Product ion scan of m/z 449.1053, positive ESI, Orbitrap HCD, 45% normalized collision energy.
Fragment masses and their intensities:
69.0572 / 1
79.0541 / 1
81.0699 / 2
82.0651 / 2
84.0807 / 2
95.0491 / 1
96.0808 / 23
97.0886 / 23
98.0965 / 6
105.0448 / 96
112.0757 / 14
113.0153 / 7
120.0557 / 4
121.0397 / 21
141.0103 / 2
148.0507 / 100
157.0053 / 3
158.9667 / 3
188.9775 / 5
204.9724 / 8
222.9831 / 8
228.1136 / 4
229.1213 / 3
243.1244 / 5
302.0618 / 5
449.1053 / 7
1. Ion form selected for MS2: [M+H]+
2. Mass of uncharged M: 448.0972
3. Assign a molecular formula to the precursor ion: C20H22ClN4O4S+
4. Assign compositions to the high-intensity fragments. 148.0507 C7H6N3O+, 97.0886 C6H11N+, 96.0808 C6H10N+
5. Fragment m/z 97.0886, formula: C6H11N+
6. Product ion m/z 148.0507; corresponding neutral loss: C13H16ClNO3S
7. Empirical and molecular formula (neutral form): C20H21ClN4O4S
8. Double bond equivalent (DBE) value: 12
9. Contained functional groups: methoxy; sulfonamide; benzene ring; pyridine; aryl chloride
10. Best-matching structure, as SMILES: COc1ccc(Cl)cc1S(=O)(=O)NC1(c2nc(-c3ccncc3)no2)CCCCC1
